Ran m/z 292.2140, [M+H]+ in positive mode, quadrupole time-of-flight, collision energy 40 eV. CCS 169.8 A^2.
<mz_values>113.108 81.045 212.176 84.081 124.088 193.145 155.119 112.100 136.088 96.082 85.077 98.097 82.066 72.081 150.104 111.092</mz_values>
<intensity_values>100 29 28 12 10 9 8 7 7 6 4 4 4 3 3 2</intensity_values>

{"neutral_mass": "291.2059", "formula": "C15H25N5O", "groups": "amide, tertiary amine, pyrrolidine, imidazole", "smiles": "C(c1cnc[nH]1)N1CCCN(CC(=O)N2CCCC2)CC1"}
